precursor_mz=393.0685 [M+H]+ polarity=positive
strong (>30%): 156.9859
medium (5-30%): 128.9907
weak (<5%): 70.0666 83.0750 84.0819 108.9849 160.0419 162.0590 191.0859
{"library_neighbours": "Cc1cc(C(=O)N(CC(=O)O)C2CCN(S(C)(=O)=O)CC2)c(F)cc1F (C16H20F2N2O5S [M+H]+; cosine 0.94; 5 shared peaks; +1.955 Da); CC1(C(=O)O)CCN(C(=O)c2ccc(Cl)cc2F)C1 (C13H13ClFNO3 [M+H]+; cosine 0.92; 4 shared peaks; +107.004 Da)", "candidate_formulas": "C8H17F5N4O4S2 (+0.2 ppm), C15H18ClFN2O5S (+0.8 ppm), C15H12F4N2O6 (-4.9 ppm); 222 CHNOPSFCl formulas within 10 ppm", "formula": "C15H18ClFN2O5S", "fragments": "162.0590 C6H12NO2S+; 128.9907 C6H3ClF+; 84.0819 C5H10N+", "smiles": "Clc1cc(F)ccc1C(=O)N(CC(=O)O)C1CCN(S(C)(=O)=O)CC1", "instrument": "Bruker timsTOF Pro 2", "collision_energy": "40 eV", "ccs": "181.1"}
